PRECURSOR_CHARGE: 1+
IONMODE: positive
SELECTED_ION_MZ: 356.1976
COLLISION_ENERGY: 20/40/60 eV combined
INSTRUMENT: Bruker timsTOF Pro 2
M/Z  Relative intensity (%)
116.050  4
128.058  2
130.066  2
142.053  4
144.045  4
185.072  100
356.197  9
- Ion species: [M+H]+
- Peak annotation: 185.072 C11H9N2O+; 142.053 C9H6N2+
- What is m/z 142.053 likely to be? C9H6N2+
- Assigned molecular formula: C20H25N3O3
- Anyone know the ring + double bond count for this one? 10
- Which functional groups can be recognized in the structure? amide; benzene ring; pyrazole
- Translate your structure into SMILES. Cn1cc(C(=O)N2CCOCC3(CCOCC3)C2)c(-c2ccccc2)n1
